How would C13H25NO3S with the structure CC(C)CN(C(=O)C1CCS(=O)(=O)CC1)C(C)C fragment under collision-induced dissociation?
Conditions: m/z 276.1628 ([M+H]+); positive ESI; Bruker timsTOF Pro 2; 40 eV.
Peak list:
65.039 49 C5H5+
67.055 390 C5H7+
69.070 100 C5H9+
74.097 31 C4H12N+
97.012 22
116.144 77 C7H18N+
133.033 999 C5H9O2S+
135.029 68
160.043 141 C6H10NO2S+
161.028 251 C6H9O3S+
